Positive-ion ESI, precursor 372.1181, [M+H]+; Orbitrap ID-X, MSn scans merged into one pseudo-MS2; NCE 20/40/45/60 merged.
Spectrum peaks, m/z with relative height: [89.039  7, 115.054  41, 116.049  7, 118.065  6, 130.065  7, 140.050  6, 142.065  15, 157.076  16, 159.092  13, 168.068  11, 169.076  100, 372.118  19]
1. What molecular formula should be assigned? C17H12F3N7
2. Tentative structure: FC(F)(F)c1nc(N2Cc3cnn(-c4ccccc4)c3C2)c2[nH]cnc2n1
